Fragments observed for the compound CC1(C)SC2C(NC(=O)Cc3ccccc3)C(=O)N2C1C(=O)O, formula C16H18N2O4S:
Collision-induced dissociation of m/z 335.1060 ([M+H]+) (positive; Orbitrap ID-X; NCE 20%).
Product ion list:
High, over 30%:
160.0424 [C6H10NO2S+],176.0704 [C10H10NO2+],335.1052 [C16H19N2O4S+]
Mid, 5 to 30%:
114.0370 [C5H8NS+],217.0638 [C8H13N2O3S+]
Low, up to 5%:
91.0542 [C7H7+],189.0689 [C7H13N2O2S+],220.0425 [C11H10NO2S+]
